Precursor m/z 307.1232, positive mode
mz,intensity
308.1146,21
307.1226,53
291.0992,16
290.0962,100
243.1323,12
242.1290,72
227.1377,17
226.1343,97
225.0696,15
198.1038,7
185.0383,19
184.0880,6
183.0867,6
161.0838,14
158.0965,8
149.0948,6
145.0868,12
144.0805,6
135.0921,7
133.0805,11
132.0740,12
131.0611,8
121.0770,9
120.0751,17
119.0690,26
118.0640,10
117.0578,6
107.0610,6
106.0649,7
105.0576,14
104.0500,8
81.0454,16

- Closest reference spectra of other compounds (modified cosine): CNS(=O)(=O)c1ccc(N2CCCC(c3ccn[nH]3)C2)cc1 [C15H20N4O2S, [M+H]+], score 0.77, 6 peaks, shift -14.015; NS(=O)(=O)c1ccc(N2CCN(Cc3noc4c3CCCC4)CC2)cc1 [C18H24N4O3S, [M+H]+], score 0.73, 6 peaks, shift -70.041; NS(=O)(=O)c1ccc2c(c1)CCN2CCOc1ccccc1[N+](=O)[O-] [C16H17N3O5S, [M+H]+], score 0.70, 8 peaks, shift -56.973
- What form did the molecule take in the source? [M+H]+
- Formula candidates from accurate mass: C9H21F3N4S2 (-0.2 ppm), C14H18N4O2S (+2.9 ppm), C13H20ClF5 (-4.7 ppm), C8H21Cl2FN6O (+7.0 ppm), C11H22N4O2S2 (-8.1 ppm); 43 CHNOPSFCl formulas within 10 ppm
- Write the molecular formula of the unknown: C14H18N4O2S
- Best-matching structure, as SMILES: NS(=O)(=O)c1ccc(N2CCCC(c3ccn[nH]3)C2)cc1
- Name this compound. 4-[3-(1H-pyrazol-5-yl)piperidin-1-yl]benzene-1-sulfonamide
- MS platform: Bruker timsTOF Pro 2
- Which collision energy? stepped 20/40/60 eV
- Collision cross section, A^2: 174.3
